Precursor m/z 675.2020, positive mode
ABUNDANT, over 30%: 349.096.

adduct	[2M+Na]+
neutral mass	326.1067
formula	C18H15FN2O3
fragments	349.096 C18H15FN2NaO3+
instrument	Bruker timsTOF Pro 2
collision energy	20 eV
ccs	260.1
